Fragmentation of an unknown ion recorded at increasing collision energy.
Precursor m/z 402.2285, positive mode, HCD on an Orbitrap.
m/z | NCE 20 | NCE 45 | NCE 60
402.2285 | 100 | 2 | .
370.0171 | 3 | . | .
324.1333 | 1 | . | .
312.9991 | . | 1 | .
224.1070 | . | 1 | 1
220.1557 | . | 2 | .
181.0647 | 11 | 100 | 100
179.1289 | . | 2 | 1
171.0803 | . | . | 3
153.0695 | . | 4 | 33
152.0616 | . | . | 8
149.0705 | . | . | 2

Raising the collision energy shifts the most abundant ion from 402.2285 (C24H28N5O+) to 181.0647 (C13H9O+).
How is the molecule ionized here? [M+H]+
Fragment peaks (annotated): 181.0647 C13H9O+; 153.0695 C12H9+
Deduce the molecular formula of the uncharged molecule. C24H27N5O
Structure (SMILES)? CCNc1cc(C)nc(N2CCN(C(=O)c3ccc(-c4ccccc4)cc3)CC2)n1
